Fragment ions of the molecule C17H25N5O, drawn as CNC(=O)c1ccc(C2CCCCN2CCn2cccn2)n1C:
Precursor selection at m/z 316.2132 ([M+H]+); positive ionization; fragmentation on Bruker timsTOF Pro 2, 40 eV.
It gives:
(82.065 10) [C5H8N+]
(94.065 33) [C6H8N+]
(96.081 43) [C6H10N+]
(105.070 10) [C8H9+]
(108.081 9) [C7H10N+]
(110.097 20) [C7H12N+]
(120.081 44) [C8H10N+]
(122.060 11) [C7H8NO+]
(131.074 9) [C9H9N+]
(146.097 24) [C10H12N+]
(148.113 100) [C10H14N+]
(164.118 12) [C9H14N3+]
(174.092 93) [C11H12NO+]
(176.106 13) [C11H14NO+]
(205.135 28) [C12H17N2O+]
(217.134 54) [C13H17N2O+]
Ion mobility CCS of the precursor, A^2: 174.8
